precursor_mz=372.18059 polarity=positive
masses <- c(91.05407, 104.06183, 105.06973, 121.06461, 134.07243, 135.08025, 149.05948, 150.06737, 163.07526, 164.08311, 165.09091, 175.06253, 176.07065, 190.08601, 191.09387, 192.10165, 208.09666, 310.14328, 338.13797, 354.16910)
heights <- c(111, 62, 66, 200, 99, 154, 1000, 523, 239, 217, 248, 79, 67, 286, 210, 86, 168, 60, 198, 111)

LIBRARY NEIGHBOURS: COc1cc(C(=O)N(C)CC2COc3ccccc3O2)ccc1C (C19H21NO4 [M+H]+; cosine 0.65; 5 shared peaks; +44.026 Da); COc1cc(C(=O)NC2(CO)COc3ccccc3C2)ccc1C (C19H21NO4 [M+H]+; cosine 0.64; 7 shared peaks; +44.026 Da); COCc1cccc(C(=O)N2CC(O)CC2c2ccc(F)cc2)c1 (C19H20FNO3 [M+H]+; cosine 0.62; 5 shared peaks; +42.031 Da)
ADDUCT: [M+H]+
FORMULA: C21H25NO5
FRAGMENTS: 190.08601 C11H12NO2+, 165.09091 C10H13O2+, 163.07526 C10H11O2+, 150.06737 C9H10O2+, 149.05948 C9H9O2+
SMILES: COc1cc2c(cc1OC)C1Cc3ccc(OC)c(OC)c3C[N+]1([O-])CC2
NAME: Corynoxidine
REPORTED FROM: Stephania rotunda, Stephania glabra, among others
INSTRUMENT: Orbitrap ID-X
COLLISION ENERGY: 60% (normalized)
